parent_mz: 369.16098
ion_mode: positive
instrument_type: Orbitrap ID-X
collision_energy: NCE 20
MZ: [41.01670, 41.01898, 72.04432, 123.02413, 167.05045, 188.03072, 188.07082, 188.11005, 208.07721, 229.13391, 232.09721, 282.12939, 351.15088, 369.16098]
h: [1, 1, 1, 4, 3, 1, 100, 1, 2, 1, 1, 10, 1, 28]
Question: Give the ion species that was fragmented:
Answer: [M+H]+
Question: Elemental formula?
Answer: C21H21FN2O3
Question: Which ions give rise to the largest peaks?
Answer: 282.12939 C18H17FNO+, 188.07082 C11H10NO2+, 123.02413 C7H4FO+
Question: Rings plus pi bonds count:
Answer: 12
Question: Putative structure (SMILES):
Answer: O=C1CCCc2cc(C(=O)N3CCOC(c4ccc(F)cc4)C3)ccc2N1
